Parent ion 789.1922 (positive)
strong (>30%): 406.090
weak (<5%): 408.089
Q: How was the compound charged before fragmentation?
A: [2M+Na]+
Q: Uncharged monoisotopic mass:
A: 383.1003
Q: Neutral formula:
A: C18H19F2NO4S
Q: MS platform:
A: Bruker timsTOF Pro 2
Q: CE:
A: 40 eV
Q: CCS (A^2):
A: 257.1
